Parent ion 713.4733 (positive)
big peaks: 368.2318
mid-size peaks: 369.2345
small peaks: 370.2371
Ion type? [2M+Na]+
Proposed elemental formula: C20H31N3O2
MS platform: Bruker timsTOF Pro 2
Collision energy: 40 eV
Collision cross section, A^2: 277.9
